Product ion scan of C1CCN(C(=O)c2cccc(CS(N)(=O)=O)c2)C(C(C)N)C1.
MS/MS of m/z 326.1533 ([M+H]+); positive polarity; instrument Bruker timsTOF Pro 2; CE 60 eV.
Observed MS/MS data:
<peaks>
m/z:77.0392; relInt:8; id:C6H5+
m/z:79.0551; relInt:6; id:C6H7+
m/z:84.0818; relInt:14; id:C5H10N+
m/z:89.0389; relInt:39; id:C7H5+
m/z:90.0466; relInt:100; id:C7H6+
m/z:95.0857; relInt:11; id:C7H11+
m/z:106.0654; relInt:8; id:C7H8N+
m/z:112.1129; relInt:37; id:C7H14N+
m/z:118.0418; relInt:88
m/z:134.0603; relInt:8; id:C8H8NO+
m/z:198.0227; relInt:14; id:C8H8NO3S+
m/z:229.1459; relInt:6; id:C15H19NO+
</peaks>
